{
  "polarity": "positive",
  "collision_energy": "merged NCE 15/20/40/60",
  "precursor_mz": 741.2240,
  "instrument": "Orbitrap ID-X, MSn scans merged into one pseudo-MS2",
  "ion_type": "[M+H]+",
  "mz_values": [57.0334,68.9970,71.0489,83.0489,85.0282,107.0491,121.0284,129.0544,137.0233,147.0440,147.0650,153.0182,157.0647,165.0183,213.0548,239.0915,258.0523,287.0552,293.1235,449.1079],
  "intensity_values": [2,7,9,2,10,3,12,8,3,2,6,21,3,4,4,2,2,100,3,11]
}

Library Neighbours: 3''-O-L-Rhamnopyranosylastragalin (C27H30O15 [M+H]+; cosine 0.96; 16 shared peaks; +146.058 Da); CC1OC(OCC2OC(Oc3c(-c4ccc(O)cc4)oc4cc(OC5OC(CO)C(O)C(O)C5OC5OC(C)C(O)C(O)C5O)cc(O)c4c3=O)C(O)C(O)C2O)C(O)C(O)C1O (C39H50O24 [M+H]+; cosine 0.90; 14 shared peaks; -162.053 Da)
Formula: C33H40O19
Np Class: Shikimates and Phenylpropanoids / Flavonoids
Smiles: C1(O)C(OCC2OC(Oc3c(-c4ccc(O)cc4)oc4cc(O)cc(O)c4c3=O)C(OC3OC(C)C(O)C(O)C3O)C(O)C2O)OC(C)C(O)C1O
Name: Clitorin
Reported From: Lysimachia nummularia, Lysimachia fortunei, Lysimachia christinae, Ginkgo biloba, among others
